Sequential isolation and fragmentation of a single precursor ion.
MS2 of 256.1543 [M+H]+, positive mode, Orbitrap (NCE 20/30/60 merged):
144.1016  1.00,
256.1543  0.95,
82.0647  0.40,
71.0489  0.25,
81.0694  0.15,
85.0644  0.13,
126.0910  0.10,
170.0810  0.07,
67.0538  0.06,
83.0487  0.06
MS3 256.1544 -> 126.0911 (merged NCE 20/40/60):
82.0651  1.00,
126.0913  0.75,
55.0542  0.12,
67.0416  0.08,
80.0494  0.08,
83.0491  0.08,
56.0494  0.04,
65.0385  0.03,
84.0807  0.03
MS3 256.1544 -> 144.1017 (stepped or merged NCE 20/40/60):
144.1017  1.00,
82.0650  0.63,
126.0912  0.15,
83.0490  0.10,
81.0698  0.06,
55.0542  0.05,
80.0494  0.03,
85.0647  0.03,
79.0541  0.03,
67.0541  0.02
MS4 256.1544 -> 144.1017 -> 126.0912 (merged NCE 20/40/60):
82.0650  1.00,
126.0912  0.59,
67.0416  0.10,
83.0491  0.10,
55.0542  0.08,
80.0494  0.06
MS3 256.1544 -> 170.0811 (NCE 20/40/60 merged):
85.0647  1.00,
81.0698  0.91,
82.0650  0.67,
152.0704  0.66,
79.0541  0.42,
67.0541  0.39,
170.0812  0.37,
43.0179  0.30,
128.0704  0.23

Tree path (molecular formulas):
C13H22NO4+ -(C6H10O3)-> C7H12NO+
C13H22NO4+ -(C6H8O2)-> C7H14NO2+ -(H2O)-> C7H12NO+
C13H22NO4+ -(C5H10O)-> C8H12NO3+
Question: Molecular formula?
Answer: C13H21NO4
Question: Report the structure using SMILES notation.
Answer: O=C(O)CC1CCN(C(=O)CC2CCCO2)CC1
